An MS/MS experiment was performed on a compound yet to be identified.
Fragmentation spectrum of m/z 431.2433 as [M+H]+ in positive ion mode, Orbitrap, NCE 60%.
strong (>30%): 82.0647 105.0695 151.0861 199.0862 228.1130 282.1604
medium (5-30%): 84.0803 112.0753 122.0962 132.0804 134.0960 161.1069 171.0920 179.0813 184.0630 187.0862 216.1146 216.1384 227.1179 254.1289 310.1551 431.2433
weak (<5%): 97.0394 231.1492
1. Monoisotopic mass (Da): 430.2369
2. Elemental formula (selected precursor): C26H31N4O2+
3. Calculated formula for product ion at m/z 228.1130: C13H14N3O+
4. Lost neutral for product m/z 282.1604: C9H11NO
5. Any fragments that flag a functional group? 84.0803 = tetrahydropyridinium (piperidine type)
6. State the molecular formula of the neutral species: C26H30N4O2
7. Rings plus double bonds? 14
8. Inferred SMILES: Cc1cc(C)cc(Oc2cc(N3CCC(C(=O)NCCc4ccccc4)CC3)ncn2)c1
